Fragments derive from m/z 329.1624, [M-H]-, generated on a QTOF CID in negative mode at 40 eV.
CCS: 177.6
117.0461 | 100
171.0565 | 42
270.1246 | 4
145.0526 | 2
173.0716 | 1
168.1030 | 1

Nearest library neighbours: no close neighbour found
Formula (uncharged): C17H22N4O3
Propose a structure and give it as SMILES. C(N)(=O)CC1(O)CCCN(C(C)C(=O)Nc2ccccc2C#N)C1
